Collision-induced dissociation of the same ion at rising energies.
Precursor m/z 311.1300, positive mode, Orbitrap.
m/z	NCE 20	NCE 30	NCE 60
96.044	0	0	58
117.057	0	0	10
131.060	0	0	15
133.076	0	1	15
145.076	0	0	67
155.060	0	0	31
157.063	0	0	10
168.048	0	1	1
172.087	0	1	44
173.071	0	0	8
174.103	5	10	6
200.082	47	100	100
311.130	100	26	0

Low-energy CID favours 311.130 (C17H16FN4O+), whereas high-energy CID favours 200.082 (C11H10N3O+).
Question: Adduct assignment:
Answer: [M+H]+
Question: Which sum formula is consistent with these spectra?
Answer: C17H15FN4O
Question: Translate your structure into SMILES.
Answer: CCc1c(C(=O)Nc2cccc(F)c2)cnn1-c1ccccn1
